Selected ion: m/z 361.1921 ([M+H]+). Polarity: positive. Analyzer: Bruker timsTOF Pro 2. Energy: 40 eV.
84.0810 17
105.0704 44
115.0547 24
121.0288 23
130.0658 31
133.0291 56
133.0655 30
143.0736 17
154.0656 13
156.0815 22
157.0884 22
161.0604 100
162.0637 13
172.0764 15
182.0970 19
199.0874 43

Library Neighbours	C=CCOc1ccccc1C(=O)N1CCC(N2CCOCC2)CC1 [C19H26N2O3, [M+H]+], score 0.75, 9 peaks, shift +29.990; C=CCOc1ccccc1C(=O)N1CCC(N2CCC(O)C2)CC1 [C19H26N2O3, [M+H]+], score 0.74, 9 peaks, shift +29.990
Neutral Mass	360.1838
Candidate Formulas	C23H24N2O2 (+2.9 ppm), C14H31Cl2FN4O (-3.0 ppm), C16H29N2O5P (+9.5 ppm); 56 CHNOPSFCl formulas within 10 ppm
Formula	C23H24N2O2
Precursor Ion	C23H25N2O2+
Smiles	C=CCOc1ccccc1C(=O)N1CCC(c2c[nH]c3ccccc23)CC1
